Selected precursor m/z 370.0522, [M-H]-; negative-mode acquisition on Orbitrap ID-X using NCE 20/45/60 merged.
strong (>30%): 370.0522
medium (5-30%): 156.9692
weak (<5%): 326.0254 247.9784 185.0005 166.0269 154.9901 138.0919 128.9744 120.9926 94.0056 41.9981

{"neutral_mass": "371.0594", "precursor_ion": "C16H17ClNO5S-", "fragments": "138.0919 C8H12NO-; 41.9981 CNO-", "diagnostic_ions": "41.9981 = cyanate", "formula": "C16H18ClNO5S", "rdbe": "8", "groups": "amide; sulfonamide; benzene ring; aryl chloride", "smiles": "O=C(CC1CCC2CC12)NS(=O)(=O)c1cc2c(cc1Cl)OCCO2"}
